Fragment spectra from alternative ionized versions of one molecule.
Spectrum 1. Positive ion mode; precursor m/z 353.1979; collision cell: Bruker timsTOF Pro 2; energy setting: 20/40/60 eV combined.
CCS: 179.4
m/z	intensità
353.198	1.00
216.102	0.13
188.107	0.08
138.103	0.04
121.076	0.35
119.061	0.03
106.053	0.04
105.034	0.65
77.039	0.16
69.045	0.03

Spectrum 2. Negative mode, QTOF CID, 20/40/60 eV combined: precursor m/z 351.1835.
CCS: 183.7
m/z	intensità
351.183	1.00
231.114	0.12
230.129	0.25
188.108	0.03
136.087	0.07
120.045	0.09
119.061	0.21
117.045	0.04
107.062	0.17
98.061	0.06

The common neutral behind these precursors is 352.1906 from 353.1979 as [M+H]+, 352.1908 from 351.1835 as [M-H]-.
1. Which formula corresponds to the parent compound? C20H24N4O2
2. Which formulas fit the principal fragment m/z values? from the [M-H]- precursor, 231.114 C13H15N2O2-; 230.129 C13H16N3O-; 120.045 C7H6NO-; 119.061 C7H7N2-; 107.062 C6H7N2-
3. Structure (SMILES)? O=C(c1ccccc1)N1CCCC(C(=O)N2CCCC2c2ncc[nH]2)C1
4. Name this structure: 1-benzoyl-3-[2-(1H-imidazol-2-yl)pyrrolidine-1-carbonyl]piperidine
